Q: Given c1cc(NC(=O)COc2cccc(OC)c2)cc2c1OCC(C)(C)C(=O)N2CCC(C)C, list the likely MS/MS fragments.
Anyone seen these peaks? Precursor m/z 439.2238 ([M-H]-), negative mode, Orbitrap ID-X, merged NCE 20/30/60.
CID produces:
{"peaks": [[108.021, 19], [123.045, 35], [161.035, 100], [175.014, 21], [231.077, 21], [310.132, 42], [368.138, 34], [439.224, 50]]}
